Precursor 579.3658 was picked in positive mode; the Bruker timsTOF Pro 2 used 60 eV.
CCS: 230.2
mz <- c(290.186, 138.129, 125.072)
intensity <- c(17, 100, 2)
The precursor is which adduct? [2M+H]+. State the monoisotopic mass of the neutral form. 289.1790. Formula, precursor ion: C32H47N6O4+. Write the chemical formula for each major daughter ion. 290.186 C16H24N3O2+, 138.129 C9H16N+. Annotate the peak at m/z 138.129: C9H16N+. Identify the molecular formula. C16H23N3O2. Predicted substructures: amide; secondary amine; pyridine; piperidine. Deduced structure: O=C(NCc1cncc(O)c1)C1NCCC2CCCCC21.
